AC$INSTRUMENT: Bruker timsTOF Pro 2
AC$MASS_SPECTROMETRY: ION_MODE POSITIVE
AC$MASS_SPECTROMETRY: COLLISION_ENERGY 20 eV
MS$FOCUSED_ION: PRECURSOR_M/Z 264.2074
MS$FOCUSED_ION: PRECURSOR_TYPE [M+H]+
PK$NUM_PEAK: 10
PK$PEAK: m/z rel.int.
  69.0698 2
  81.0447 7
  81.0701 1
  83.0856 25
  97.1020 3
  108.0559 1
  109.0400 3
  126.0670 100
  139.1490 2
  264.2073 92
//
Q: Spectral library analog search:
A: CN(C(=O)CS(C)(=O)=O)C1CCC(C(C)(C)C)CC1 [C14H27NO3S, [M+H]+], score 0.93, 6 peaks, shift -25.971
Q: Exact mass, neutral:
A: 263.1998
Q: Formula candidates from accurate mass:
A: C15H25N3O (+1.4 ppm), C12H26FN3O2 (-3.0 ppm), C13H30NO2P (-4.9 ppm), C14H30ClNO (-5.6 ppm); 5 CHNOPSFCl formulas within 10 ppm
Q: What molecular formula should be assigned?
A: C15H25N3O
Q: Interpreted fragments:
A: 126.0670 C5H8N3O+; 83.0856 C6H11+; 81.0447 C4H5N2+
Q: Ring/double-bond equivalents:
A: 5
Q: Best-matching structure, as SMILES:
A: CC1(C)CC(NC(=O)Cn2cccn2)CC(C)(C)C1
Q: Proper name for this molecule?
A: 2-(1H-pyrazol-1-yl)-N-(3,3,5,5-tetramethylcyclohexyl)acetamide
